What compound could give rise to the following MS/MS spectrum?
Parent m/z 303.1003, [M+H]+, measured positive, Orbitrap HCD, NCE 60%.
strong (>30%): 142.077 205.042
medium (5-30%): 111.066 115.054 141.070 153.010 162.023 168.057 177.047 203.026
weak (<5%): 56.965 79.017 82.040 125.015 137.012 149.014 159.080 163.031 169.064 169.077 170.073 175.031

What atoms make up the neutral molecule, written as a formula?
C15H15ClN4O
Predicted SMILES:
Cc1nc(NCc2ccc(-c3cccc(Cl)c3C)o2)n[nH]1
